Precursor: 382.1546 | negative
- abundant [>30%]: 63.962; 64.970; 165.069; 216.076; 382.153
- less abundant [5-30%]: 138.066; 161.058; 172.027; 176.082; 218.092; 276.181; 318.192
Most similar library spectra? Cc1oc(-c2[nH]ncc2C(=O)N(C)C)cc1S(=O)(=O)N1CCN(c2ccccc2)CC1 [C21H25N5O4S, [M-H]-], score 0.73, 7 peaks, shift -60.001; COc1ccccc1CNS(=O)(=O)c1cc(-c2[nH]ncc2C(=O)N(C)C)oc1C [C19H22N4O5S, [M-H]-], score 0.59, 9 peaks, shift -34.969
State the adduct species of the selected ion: [M-H]-
Possible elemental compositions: C11H26ClN9O2S (0.0 ppm), C15H29NO8S (+1.3 ppm), C14H27F2N5OS2 (-1.7 ppm), C16H25N5O4S (-2.2 ppm), C17H31Cl2NO4 (-3.0 ppm); 39 CHNOPSFCl formulas within 5 ppm
What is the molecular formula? C16H25N5O4S
Tentative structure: Cc1oc(-c2[nH]ncc2C(=O)N(C)C)cc1S(=O)(=O)NCCCN(C)C
Name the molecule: 5-(4-{[3-(DIMETHYLAMINO)PROPYL]SULFAMOYL}-5-METHYLFURAN-2-YL)-N,N-DIMETHYL-1H-PYRAZOLE-4-CARBOXAMIDE
MS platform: Orbitrap ID-X
Which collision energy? merged NCE 20/30/60
